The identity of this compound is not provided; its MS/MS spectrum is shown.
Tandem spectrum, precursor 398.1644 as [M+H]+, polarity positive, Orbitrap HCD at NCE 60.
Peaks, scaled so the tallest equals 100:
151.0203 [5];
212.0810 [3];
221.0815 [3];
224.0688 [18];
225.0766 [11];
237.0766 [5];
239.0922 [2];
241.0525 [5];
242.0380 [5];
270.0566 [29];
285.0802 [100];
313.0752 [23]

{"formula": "C20H23N5O2S", "smiles": "COc1ccccc1-n1ncc2c(C)nnc(SCC(=O)N3CCCCC3)c21"}
